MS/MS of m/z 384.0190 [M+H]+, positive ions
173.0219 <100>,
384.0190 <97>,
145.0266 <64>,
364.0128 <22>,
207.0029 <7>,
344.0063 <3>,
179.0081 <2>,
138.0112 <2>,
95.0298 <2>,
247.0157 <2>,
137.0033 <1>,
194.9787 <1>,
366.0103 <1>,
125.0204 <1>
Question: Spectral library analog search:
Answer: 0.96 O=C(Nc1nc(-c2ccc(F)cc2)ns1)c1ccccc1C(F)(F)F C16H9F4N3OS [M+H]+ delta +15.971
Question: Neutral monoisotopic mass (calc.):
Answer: 383.0107
Question: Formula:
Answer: C16H9ClF3N3OS
Question: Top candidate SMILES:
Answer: O=C(Nc1nc(-c2ccccc2Cl)ns1)c1ccccc1C(F)(F)F
Question: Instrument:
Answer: Bruker timsTOF Pro 2
Question: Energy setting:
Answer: 20/40/60 eV combined
Question: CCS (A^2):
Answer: 176.2
